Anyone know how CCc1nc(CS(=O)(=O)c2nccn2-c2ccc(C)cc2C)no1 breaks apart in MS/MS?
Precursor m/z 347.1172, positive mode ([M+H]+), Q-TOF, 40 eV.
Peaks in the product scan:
**STRONG (above 30% of base peak)** 173.1083 [C11H13N2+],189.0492 [C10H9N2S+],219.0596 [C11H11N2OS+],201.0493 [C11H9N2S+],171.0921 [C11H11N2+]
**MEDIUM (5-30%)** 130.0659,144.0816,132.0813,131.0730,191.0649 [C10H11N2S+],200.1193,170.0852,121.0654,160.0763,291.0919 [C13H15N4O2S+],151.0223
